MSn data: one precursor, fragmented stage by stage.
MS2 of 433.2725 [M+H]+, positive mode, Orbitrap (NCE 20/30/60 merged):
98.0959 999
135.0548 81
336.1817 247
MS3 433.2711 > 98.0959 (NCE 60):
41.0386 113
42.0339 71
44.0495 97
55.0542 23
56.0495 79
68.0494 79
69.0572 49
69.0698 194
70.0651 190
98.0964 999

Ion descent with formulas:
C25H33N6O+ -(C19H21N5O)-> C6H12N+
1. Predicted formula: C25H32N6O
2. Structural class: Diazinanes / Piperazines
3. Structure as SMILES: CN1CCN(c2ccc(-n3cc(-c4ccncc4OCC4CCNCC4)cn3)cc2)CC1
4. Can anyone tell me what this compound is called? MELK-8a
